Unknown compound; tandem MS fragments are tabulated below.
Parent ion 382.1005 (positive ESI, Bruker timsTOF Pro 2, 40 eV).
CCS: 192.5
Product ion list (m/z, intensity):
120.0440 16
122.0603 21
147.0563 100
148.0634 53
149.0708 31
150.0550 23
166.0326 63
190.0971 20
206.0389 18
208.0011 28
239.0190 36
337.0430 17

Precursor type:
[M+H]+
Molecular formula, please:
C15H19N5O3S2
Ring/double-bond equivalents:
9
Elucidated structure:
CCNC(=O)NC(=O)C(C)Sc1nnc(Nc2ccccc2OC)s1
